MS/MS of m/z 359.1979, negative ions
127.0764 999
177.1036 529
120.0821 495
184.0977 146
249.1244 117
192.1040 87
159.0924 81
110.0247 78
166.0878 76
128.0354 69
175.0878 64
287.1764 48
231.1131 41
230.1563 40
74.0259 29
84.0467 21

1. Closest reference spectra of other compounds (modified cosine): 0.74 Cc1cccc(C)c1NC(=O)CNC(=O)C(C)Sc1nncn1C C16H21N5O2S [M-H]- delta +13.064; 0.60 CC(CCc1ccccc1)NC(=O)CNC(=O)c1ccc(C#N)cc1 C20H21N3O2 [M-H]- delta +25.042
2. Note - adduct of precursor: [M-H]-
3. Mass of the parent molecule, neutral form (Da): 360.2049
4. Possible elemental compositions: C20H28N2O4 (+0.7 ppm), C15H31F3N2O2S (-1.8 ppm), C14H29N6O3P (+3.6 ppm), C11H27F3N8S (+5.6 ppm), C20H28F4O (-6.8 ppm); 41 CHNOPSFCl formulas within 10 ppm
5. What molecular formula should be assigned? C20H28N2O4
6. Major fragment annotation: 249.1244 C13H17N2O3-; 192.1040 C11H14NO2-; 184.0977 C9H14NO3-; 177.1036 C10H13N2O-; 159.0924 C10H11N2-; 127.0764 C7H11O2-; 120.0821 C8H10N-; 110.0247 C5H4NO2-
7. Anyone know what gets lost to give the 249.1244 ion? C7H10O
8. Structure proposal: Cc1cccc(C)c1NC(=O)CNC(=O)C(C)OC(=O)C1CCCCC1
9. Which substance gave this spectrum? 1-({[(2,6-dimethylphenyl)carbamoyl]methyl}carbamoyl)ethyl cyclohexanecarboxylate
10. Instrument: Bruker timsTOF Pro 2
11. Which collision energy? 40 eV
12. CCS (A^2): 186.8
